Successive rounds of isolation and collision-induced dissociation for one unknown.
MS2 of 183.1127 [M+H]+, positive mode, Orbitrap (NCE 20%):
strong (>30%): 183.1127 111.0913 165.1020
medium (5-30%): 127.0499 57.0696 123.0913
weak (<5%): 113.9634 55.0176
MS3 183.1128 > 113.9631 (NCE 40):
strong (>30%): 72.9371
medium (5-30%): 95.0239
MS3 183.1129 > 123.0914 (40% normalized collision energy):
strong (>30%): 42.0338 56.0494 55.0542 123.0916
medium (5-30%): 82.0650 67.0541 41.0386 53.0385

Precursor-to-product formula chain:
C9H15N2O2+ -(C2H4O2)-> C7H11N2+
formula: C9H14N2O2
smiles: Cc1nn(CCC(=O)O)c(C)c1C
